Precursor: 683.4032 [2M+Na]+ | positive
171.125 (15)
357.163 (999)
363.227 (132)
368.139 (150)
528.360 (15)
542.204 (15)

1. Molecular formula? C18H26N4O2
2. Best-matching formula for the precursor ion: C36H52N8NaO4+
3. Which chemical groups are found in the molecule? urea; piperidine; furan; pyrazole
4. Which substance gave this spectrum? N-(1-ethyl-3,5-dimethyl-1H-pyrazol-4-yl)-2-(furan-2-yl)-4-methylpiperidine-1-carboxamide
5. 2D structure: c1(NC(=O)N2CCC(C)CC2c2ccco2)c(C)nn(CC)c1C
6. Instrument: Bruker timsTOF Pro 2
7. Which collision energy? 40 eV
8. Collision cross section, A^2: 260.2
